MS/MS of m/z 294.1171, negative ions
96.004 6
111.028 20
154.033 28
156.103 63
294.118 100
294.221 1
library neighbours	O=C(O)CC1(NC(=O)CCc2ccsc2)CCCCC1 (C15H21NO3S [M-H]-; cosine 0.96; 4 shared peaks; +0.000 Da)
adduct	[M-H]-
formula	C15H21NO3S
smiles	O=C(CCc1ccsc1)NC1CCCCCC1C(=O)O
instrument	Bruker timsTOF Pro 2
collision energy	20/40/60 eV combined
ccs	173.6
